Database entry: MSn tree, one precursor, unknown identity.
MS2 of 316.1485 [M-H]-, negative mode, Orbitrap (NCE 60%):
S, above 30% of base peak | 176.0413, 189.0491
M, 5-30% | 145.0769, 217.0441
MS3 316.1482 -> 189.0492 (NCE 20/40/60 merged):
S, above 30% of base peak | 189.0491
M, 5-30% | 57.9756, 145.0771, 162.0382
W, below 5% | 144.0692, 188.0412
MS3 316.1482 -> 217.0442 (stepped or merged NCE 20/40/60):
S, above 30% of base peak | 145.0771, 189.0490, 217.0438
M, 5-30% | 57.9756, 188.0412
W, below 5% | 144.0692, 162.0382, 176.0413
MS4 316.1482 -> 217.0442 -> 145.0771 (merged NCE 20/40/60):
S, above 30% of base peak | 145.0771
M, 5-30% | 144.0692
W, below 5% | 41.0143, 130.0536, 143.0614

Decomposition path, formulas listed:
C17H22N3OS- -(C7H13NO)-> C10H9N2S-
C17H22N3OS- -(C6H13N)-> C11H9N2OS- -(C2OS)-> C9H9N2-
Q: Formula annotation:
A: C17H23N3OS
Q: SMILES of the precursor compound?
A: Cc1cc2nc(SCC(=O)N3CCCCCC3)[nH]c2cc1C
